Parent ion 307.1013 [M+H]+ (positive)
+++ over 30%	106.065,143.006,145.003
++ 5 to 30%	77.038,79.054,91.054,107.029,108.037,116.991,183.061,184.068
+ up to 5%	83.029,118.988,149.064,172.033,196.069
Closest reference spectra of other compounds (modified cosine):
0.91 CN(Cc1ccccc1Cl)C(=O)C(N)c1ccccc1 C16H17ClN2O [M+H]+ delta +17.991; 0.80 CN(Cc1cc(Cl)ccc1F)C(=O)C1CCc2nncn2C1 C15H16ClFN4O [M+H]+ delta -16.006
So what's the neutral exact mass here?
306.0935
Candidate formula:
C16H16ClFN2O
List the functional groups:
amide, primary amine, benzene ring, aryl fluoride, aryl chloride
Resolved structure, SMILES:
CN(Cc1ccc(Cl)c(F)c1)C(=O)C(N)c1ccccc1
Instrument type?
Bruker timsTOF Pro 2
CE:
60 eV
Collision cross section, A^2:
172.2
